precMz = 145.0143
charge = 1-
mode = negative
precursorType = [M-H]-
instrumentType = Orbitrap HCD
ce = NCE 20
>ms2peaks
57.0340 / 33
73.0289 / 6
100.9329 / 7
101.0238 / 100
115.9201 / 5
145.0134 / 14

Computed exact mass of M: 146.0215
What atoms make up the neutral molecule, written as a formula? C5H6O5
Name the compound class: Keto acids and derivatives
From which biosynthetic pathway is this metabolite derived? Fatty acids / Fatty Acids and Conjugates / Dicarboxylic acids
Groups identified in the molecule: carboxylic acid; ketone
Top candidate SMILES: O=C(CCC(=O)O)C(=O)O
Which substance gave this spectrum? 2-ketoglutaric acid
It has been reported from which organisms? Caenorhabditis elegans, Oryza sativa and 5 more
